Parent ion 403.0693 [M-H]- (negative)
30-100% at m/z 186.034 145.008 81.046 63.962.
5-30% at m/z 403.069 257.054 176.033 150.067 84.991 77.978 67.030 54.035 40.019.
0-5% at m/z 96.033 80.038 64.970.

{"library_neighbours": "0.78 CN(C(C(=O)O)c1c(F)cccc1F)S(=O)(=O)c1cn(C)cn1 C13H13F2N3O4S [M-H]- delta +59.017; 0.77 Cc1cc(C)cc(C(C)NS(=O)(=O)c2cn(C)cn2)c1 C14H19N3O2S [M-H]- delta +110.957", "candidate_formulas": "C15H15F3N4O4S (-0.1 ppm), C9H14F6N4O7 (-0.2 ppm), C20H12F4N2O3 (-4.5 ppm); 124 CHNOPSFCl formulas within 5 ppm", "formula": "C15H15F3N4O4S", "groups": "lactam; sulfonamide; benzene ring; imidazole; trifluoromethyl", "name": "1-methyl-N-{2-oxo-1-[3-(trifluoromethoxy)phenyl]pyrrolidin-3-yl}-1H-imidazole-4-sulfonamide", "smiles": "Cn1cnc(S(=O)(=O)NC2CCN(c3cccc(OC(F)(F)F)c3)C2=O)c1", "instrument": "Orbitrap ID-X, MSn scans merged into one pseudo-MS2", "collision_energy": "merged NCE 20/30/40/60"}
